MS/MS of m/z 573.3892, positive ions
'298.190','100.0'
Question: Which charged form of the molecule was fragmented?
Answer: [2M+Na]+
Question: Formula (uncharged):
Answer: C16H25N3O
Question: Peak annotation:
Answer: 298.190 C16H25N3NaO+
Question: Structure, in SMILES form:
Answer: c1cccnc1CNC(=O)N1CCCC1CC(C)(C)C
Question: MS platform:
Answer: Bruker timsTOF Pro 2
Question: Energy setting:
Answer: 40 eV
Question: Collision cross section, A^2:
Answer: 241.4
